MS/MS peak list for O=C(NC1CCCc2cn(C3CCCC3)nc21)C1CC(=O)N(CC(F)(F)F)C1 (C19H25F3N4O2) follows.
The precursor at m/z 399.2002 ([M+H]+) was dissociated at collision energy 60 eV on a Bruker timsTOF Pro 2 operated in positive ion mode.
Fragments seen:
m/z 77.039 (I=2)  m/z 94.066 (I=13)  m/z 104.050 (I=2)  m/z 121.077 (I=100)  m/z 189.139 (I=5)
